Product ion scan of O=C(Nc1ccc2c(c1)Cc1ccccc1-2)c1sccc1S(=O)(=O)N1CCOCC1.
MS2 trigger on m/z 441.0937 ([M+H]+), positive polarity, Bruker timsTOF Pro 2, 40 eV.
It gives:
strong (>30%): 272.054 [C18H10NS+] 290.064 [C18H12NOS+]
medium (5-30%): 85.052 [C4H7NO+] 174.953 [C5H3O3S2+] 180.081 [C13H10N+] 181.071 260.005 [C9H10NO4S2+] 289.056 292.062 354.026 [C18H12NO3S2+]
weak (<5%): 88.076 [C4H10NO+] 142.962 158.957 [C5H3O2S2+] 196.076 [C13H10NO+] 257.084 262.068 [C17H12NS+] 274.055
Ion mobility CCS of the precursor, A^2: 206.3
